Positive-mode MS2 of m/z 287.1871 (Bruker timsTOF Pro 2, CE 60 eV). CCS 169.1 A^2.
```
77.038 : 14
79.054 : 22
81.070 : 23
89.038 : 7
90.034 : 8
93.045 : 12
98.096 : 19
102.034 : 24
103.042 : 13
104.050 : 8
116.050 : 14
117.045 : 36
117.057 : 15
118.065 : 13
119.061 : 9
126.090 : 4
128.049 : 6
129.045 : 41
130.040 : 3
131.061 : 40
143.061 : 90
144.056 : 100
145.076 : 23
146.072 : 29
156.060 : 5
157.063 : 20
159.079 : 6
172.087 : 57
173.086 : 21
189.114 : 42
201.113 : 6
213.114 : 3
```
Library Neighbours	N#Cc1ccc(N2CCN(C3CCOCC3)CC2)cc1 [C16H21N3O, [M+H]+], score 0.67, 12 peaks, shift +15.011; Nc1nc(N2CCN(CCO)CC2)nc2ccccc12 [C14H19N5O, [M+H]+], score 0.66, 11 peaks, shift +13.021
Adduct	[M+H]+
Formula	C16H22N4O
Precursor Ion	C16H23N4O+
Smiles	CN(C)c1nc(NC2CCCOCC2)nc2ccccc12
